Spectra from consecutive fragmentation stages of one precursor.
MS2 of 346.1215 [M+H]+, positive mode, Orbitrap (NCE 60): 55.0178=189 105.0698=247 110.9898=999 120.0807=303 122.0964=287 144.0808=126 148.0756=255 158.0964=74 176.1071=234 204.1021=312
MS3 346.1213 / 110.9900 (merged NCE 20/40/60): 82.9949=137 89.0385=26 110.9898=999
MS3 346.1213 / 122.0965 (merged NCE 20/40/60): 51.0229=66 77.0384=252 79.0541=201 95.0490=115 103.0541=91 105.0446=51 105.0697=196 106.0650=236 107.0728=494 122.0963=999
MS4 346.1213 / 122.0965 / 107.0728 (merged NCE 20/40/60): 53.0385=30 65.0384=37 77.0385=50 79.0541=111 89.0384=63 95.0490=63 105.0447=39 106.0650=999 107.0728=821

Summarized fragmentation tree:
C17H20N3O3S+, minus C12H17N3O2 gives C5H3OS+
C17H20N3O3S+, minus C9H8N2O3S gives C8H12N+, minus CH3 gives C7H9N+
Formula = C17H19N3O3S
Smiles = Cc1ccc(NC(=O)CCC(=O)NNC(=O)c2cccs2)cc1C
